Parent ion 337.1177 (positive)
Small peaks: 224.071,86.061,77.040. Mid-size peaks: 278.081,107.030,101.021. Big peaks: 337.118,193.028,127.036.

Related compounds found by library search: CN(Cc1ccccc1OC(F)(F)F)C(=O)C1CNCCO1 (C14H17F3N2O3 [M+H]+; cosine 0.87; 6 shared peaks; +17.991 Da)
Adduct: [M+H]+
Possible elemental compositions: C14H16F4N2O3 (+2.1 ppm), C14H19F3N2O2S (-4.5 ppm), C11H17FN4O7 (+6.8 ppm); 81 CHNOPSFCl formulas within 10 ppm
Proposed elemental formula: C14H16F4N2O3
Main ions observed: 278.081 C12H12F4NO2+
What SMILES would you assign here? CNC(=O)C1CN(Cc2c(F)cccc2OC(F)(F)F)CCO1
Compound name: 4-{[2-fluoro-6-(trifluoromethoxy)phenyl]methyl}-N-methylmorpholine-2-carboxamide
Instrument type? Bruker timsTOF Pro 2
Which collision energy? stepped 20/40/60 eV
CCS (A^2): 166.9
